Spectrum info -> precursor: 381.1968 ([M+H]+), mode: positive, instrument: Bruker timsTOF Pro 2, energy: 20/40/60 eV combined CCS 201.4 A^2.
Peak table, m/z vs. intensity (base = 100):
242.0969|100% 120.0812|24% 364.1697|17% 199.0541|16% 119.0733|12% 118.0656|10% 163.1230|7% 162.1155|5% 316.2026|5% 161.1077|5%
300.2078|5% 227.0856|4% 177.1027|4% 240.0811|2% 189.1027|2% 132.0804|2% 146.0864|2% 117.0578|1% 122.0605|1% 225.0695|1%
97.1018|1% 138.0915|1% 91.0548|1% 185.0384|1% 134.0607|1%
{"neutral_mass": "380.1882", "precursor_ion": "C18H29N4O3S+", "fragments": "364.1697 C18H26N3O3S+, 163.1230 C10H15N2+, 120.0812 C8H10N+, 119.0733 C8H9N+, 118.0656 C8H8N+", "neutral_losses": "H3N (ammonia) to 364.1697", "formula": "C18H28N4O3S", "rdbe": "7", "groups": "aniline nitrogen; sulfonamide; urea; benzene ring; piperazine", "name": "N-(2,2-dimethylcyclopentyl)-4-(4-sulfamoylphenyl)piperazine-1-carboxamide", "smiles": "CC1(C)CCCC1NC(=O)N1CCN(c2ccc(S(N)(=O)=O)cc2)CC1"}
